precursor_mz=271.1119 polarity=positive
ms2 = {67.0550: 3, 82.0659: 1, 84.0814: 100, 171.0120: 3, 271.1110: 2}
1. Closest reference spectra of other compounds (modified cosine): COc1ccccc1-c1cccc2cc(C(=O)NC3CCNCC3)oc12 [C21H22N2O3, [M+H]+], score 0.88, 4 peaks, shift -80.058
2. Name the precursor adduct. [M+H]+
3. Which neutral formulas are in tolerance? C12H18N2O3S (+3.0 ppm), C15H14F4 (+5.4 ppm), C13H11FN6 (+6.3 ppm), C14H16F2O3 (-7.9 ppm), C9H22N2O3S2 (-9.5 ppm); 28 CHNOPSFCl formulas within 10 ppm
4. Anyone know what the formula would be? C12H18N2O3S
5. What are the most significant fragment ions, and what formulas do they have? 84.0814 C5H10N+, 67.0550 C5H7+
6. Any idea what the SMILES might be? N(C(CN)C1CC1)S(=O)(=O)c1ccccc1OC
7. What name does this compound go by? N-(2-amino-1-cyclopropylethyl)-2-methoxybenzene-1-sulfonamide
8. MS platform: Bruker timsTOF Pro 2
9. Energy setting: 20 eV
10. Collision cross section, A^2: 161.3
